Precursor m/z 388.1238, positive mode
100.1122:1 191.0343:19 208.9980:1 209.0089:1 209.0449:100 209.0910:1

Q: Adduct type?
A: [M+NH4]+
Q: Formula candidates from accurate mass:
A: C16H18O10 (-0.1 ppm), C12H23ClN4O3S2 (-0.1 ppm), C14H24Cl2N2O3S (+4.1 ppm); 71 CHNOPSFCl formulas within 5 ppm
Q: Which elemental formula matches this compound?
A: C16H18O10
Q: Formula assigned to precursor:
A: C16H22NO10+
Q: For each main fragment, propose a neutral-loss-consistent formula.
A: 209.0449 C10H9O5+, 191.0343 C10H7O4+
Q: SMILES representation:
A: O=C(O)C=Cc1cc2c(cc1OC1OC(CO)C(O)C(O)C1O)OCO2
Q: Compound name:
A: Thyrsifloside
Q: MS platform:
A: Orbitrap ID-X
Q: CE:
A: 15% (normalized)
